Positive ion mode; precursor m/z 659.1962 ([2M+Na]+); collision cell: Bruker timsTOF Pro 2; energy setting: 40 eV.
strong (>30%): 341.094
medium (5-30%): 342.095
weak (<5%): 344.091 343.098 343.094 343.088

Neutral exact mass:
318.1038
Best-fit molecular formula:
C16H18N2O3S
